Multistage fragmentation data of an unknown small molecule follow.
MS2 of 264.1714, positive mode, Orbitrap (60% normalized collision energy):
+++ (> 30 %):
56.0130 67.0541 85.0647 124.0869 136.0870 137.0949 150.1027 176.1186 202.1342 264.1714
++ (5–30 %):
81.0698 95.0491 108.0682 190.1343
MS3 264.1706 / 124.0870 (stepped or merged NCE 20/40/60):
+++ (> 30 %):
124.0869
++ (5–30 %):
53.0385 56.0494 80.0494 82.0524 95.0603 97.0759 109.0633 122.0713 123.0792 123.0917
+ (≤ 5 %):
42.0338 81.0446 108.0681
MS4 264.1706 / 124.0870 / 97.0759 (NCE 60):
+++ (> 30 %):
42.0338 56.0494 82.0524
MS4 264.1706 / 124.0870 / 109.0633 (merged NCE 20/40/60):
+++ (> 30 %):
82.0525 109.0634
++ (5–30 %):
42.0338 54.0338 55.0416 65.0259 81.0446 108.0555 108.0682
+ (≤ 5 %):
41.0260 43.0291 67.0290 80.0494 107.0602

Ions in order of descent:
C14H22N3O2+, minus C8H12O2 gives C6H10N3+, minus CHN gives C5H9N2+
C14H22N3O2+, minus C8H12O2 gives C6H10N3+, minus CH3 gives C5H7N3+
1. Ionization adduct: [M+H]+
2. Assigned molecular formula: C14H21N3O2
3. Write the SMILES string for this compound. CCc1cc(N2CCCC(CCC(=O)O)C2)ncn1
